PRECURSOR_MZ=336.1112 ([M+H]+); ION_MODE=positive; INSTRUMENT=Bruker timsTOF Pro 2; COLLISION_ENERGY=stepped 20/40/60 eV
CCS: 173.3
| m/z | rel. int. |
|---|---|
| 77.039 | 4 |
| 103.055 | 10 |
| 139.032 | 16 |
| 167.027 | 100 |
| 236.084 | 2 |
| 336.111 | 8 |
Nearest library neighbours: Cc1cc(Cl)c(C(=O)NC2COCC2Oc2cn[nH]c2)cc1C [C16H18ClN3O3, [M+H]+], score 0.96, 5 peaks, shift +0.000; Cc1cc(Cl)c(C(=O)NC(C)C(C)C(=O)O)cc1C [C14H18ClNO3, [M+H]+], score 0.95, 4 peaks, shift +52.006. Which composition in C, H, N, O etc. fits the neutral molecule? C16H18ClN3O3. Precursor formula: C16H19ClN3O3+. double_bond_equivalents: 9. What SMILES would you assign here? Cc1ccc(C(=O)NC2COCC2Oc2cn[nH]c2)c(Cl)c1C.
